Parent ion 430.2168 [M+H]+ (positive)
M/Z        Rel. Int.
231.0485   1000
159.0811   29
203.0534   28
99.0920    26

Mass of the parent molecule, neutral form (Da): 429.2086. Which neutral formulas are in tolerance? C18H34F2NO6P (+0.8 ppm), C23H31N3O3S (+2.1 ppm), C17H32N7O2PS (+4.5 ppm), C16H34ClFN5O3P (+5.5 ppm), C18H36ClNO8 (-8.0 ppm); 107 CHNOPSFCl formulas within 10 ppm. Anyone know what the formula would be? C23H31N3O3S. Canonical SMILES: CCC(C)NC(=O)CN1CCN(C(=O)c2cc(-c3ccc(OC)cc3)c(C)s2)CC1. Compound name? N-(butan-2-yl)-2-{4-[4-(4-methoxyphenyl)-5-methylthiophene-2-carbonyl]piperazin-1-yl}acetamide. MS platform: Bruker timsTOF Pro 2. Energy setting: 40 eV. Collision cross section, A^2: 225.5.
